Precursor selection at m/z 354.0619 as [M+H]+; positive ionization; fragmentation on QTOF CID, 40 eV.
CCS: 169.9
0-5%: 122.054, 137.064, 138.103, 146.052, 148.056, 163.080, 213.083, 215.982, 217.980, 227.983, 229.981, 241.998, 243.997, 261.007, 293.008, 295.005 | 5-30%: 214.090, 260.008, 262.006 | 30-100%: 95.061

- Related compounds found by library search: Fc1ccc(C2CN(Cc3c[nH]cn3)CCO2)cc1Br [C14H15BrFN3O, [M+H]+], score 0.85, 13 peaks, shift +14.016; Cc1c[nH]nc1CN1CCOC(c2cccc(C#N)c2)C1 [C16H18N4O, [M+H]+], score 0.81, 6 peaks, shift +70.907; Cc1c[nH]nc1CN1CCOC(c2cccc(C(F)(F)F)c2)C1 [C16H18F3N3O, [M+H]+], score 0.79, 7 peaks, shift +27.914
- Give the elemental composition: C15H17BrFN3O
- Which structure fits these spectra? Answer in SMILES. Cc1cc(CN2CCOC(c3ccc(F)c(Br)c3)C2)n[nH]1
